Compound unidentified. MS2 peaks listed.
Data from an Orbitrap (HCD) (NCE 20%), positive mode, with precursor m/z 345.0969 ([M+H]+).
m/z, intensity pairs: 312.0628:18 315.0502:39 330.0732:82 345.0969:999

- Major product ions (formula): 330.0732 C17H14O7+; 315.0502 C16H11O7+
- Neutral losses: CH3 (a methyl radical) to 330.0732
- Molecular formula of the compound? C18H16O7
- Which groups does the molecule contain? phenol, methoxy, benzene ring
- Canonical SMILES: COc1ccc(-c2cc(=O)c3c(O)c(OC)c(O)c(OC)c3o2)cc1
- Chemical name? Nevadensin
- Where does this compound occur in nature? Mentha x piperita, Limnophila geoffrayi and 28 more
